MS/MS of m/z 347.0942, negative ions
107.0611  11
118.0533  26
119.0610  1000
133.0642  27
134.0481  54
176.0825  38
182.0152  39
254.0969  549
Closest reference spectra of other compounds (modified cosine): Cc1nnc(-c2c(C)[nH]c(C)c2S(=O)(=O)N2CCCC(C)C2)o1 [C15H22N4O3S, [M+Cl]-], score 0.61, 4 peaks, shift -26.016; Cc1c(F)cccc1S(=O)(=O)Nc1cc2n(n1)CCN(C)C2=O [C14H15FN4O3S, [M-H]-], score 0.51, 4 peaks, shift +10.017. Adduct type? [M+Cl]-. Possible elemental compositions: C14H13FN8 (+0.3 ppm), C11H22FN2O5P (-0.8 ppm), C15H21ClN2O3 (+2.3 ppm), C13H20N4O3S (-2.6 ppm), C13H23ClF2N2S (+3.0 ppm); 18 CHNOPSFCl formulas within 5 ppm. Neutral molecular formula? C13H20N4O3S. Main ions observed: 176.0825 C9H10N3O-. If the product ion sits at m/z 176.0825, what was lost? C4H10ClNO2S. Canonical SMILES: CCC(C)NS(=O)(=O)c1c(C)[nH]c(C)c1-c1nnc(C)o1. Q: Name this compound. N-(BUTAN-2-YL)-2,5-DIMETHYL-4-(5-METHYL-1,3,4-OXADIAZOL-2-YL)-1H-PYRROLE-3-SULFONAMIDE. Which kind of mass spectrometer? Orbitrap ID-X. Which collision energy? NCE 60%.
